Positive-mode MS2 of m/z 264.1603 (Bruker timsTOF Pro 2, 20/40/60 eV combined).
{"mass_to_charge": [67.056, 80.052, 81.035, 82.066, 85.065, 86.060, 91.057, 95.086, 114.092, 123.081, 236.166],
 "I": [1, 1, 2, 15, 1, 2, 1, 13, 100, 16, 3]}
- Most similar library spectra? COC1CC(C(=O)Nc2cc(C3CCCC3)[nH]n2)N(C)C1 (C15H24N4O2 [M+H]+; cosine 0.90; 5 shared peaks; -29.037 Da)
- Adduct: [M+H-NH3]+
- Deduce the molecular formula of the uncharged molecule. C15H24N2O3
- Structural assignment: COCC1(C(N)=O)CCCN1C(=O)CC1=CCCCC1
